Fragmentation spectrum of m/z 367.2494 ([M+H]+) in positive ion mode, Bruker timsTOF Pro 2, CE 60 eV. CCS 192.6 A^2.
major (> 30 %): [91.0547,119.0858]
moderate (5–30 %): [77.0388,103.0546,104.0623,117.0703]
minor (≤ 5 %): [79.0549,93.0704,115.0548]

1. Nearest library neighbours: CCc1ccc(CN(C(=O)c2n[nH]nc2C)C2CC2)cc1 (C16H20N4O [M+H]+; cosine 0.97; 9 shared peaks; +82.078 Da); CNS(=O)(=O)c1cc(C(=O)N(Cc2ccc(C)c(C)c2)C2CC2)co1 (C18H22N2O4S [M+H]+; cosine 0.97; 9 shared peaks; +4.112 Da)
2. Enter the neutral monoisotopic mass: 366.2420
3. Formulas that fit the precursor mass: C22H30N4O (+0.4 ppm), C19H31FN4O2 (-2.7 ppm), C16H35ClN4O3 (+6.4 ppm), C15H35N4O4P (+6.9 ppm); 27 CHNOPSFCl formulas within 10 ppm
4. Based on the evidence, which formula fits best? C22H30N4O
5. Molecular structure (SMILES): c1(C2CN(Cc3ccc(C)cc3C)CC2CNC(=O)C2CC2)cncn1C
